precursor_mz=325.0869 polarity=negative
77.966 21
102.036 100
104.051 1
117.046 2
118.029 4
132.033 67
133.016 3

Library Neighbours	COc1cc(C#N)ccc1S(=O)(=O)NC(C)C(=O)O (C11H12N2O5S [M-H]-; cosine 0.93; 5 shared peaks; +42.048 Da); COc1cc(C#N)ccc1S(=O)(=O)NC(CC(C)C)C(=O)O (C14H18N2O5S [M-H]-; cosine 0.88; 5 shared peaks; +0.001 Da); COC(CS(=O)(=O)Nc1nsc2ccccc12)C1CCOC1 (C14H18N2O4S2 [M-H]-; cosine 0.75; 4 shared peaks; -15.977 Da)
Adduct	[M-H]-
Candidate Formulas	C14H18N2O5S (+1.6 ppm), C7H15F5N6OS (-2.0 ppm), C18H18N2S2 (+9.3 ppm); 75 CHNOPSFCl formulas within 10 ppm
Formula	C14H18N2O5S
Fragments	118.029 C7H4NO-, 102.036 C7H4N-, 77.966 NO2S-
Rdbe	7
Smiles	CCC(C)C(NS(=O)(=O)c1ccc(C#N)cc1OC)C(=O)O
Instrument	Bruker timsTOF Pro 2
Collision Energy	60 eV
Ccs	171.0
